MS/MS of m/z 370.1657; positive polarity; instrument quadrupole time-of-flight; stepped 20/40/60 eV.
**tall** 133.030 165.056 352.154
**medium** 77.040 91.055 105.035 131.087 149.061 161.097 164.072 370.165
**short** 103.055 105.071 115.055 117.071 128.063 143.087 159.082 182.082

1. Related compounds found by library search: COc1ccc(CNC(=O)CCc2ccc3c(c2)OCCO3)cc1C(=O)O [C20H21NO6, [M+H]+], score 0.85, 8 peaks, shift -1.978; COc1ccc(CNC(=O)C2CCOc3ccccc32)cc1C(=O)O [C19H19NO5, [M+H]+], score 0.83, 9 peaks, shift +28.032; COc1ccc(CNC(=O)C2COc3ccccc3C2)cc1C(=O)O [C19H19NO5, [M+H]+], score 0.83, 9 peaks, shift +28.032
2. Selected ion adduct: [M+H]+
3. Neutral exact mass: 369.1576
4. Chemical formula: C21H23NO5
5. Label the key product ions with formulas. 352.154 C21H22NO4+; 165.056 C9H9O3+; 161.097 C11H13O+; 149.061 C9H9O2+; 133.030 C8H5O2+
6. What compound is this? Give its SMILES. COc1ccc(CNC(=O)C2(c3ccccc3)CCOCC2)cc1C(=O)O
